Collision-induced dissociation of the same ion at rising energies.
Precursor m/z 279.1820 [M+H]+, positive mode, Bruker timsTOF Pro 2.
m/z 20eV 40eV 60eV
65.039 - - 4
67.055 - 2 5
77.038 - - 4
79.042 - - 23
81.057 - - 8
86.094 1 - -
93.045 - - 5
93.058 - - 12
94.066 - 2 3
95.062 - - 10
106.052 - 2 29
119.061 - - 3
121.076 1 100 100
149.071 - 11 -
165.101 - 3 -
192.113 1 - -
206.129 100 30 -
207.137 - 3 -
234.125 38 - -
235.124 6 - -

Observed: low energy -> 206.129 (C11H16N3O+) base peak; high energy -> 121.076 (C7H9N2+) base peak.
FORMULA	C14H22N4O2
SMILES	CN(C)C(=O)C(C)(C)NC(=O)c1cc(N(C)C)ccn1
